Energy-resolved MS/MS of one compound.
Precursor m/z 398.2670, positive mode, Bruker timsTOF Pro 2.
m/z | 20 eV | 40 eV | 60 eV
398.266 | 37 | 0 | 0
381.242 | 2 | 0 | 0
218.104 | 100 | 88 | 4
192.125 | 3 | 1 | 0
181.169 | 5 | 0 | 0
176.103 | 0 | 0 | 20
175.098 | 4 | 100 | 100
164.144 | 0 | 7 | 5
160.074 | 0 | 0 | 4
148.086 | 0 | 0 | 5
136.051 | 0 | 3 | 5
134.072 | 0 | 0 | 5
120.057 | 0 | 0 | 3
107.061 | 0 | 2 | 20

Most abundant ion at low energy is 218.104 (C10H12N5O+); at high energy it is 175.098 (C9H11N4+).
- The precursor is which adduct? [M+H]+
- Formula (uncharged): C21H31N7O
- Structural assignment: C12CC3CC(C1)CC(C3)C2(N)CNC(=O)NC(c1nccn1C)c1nccn1C
- Proposed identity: 1-[(2-aminoadamantan-2-yl)methyl]-3-[bis(1-methyl-1H-imidazol-2-yl)methyl]urea
